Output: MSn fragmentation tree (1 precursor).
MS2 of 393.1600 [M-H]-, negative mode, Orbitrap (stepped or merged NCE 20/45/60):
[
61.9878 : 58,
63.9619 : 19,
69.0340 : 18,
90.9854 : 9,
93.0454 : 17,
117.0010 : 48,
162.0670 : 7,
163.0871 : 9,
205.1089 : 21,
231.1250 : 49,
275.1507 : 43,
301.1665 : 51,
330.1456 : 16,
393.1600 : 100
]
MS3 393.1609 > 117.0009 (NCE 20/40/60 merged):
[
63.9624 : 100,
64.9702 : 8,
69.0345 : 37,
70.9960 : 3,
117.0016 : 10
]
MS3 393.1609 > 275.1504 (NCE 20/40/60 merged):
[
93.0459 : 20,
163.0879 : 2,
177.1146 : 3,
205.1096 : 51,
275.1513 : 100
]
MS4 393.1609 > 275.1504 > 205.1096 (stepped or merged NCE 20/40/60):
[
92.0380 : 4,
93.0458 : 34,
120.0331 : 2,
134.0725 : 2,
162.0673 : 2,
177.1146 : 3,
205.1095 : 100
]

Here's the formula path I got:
C18H25N4O4S- -(C14H20N4O2)-> C4H5O2S-
C18H25N4O4S- -(C4H6O2S)-> C14H19N4O2- -(C4H6O)-> C10H13N4O-
Question: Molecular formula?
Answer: C18H26N4O4S
Question: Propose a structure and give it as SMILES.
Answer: CC(C)C(=O)Nc1cc(C(=O)N2CCN(C3CCS(=O)(=O)C3)CC2)ccn1
